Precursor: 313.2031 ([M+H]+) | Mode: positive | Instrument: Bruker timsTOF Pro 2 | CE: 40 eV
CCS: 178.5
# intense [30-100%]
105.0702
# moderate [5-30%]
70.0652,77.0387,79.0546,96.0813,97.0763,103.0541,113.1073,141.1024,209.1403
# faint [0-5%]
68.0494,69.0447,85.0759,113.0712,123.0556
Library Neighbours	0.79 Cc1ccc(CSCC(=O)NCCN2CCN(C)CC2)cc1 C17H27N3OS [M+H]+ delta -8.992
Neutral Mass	312.1950
Formula	C18H24N4O
Smiles	CC(c1ccccc1)N1CCC(NC(=O)C(C)n2ccnc2)C1
